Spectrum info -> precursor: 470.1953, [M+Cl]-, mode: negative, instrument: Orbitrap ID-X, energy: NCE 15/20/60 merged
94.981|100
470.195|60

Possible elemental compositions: C16H30F5N5O3 (-2.3 ppm), C24H29N5O3 (-2.6 ppm), C20H33N7S2 (+4.6 ppm); 48 CHNOPSFCl formulas within 5 ppm
What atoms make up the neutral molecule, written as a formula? C24H29N5O3
